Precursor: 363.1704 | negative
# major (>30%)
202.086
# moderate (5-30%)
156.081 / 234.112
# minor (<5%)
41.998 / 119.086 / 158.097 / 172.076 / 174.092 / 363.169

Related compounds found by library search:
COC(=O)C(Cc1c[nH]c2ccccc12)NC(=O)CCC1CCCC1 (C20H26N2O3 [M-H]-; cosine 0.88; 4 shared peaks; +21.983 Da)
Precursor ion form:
[M-H]-
Deduce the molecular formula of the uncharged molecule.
C22H24N2O3
Connectivity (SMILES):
COC(=O)C(Cc1c[nH]c2ccccc12)NC(=O)c1c(C)cc(C)cc1C
Instrument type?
Orbitrap ID-X, MSn scans merged into one pseudo-MS2
Energy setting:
stepped or merged NCE 15/20/40/60
